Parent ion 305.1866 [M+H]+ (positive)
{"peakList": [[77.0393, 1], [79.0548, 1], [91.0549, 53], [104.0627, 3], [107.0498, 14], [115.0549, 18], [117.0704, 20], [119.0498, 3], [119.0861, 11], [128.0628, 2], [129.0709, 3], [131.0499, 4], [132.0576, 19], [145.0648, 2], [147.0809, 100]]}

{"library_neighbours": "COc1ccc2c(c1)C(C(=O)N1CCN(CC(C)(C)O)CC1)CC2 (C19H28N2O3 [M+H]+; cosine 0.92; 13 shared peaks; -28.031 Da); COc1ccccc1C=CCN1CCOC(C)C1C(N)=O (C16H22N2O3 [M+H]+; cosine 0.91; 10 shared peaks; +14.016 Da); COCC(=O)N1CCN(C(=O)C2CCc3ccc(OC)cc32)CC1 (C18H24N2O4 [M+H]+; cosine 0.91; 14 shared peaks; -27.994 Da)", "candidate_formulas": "C17H24N2O3 (+2.1 ppm), C16H29ClO3 (-3.9 ppm), C10H21FN8O2 (+7.1 ppm); 15 CHNOPSFCl formulas within 10 ppm", "formula": "C17H24N2O3", "fragments": "147.0809 C10H11O+; 117.0704 C9H9+; 91.0549 C7H7+", "diagnostic_ions": "91.0549 = benzyl/tropylium", "smiles": "COc1ccccc1C=CCN1CCCC(O)(CC(N)=O)C1", "instrument": "Bruker timsTOF Pro 2", "collision_energy": "40 eV", "ccs": "177.5"}
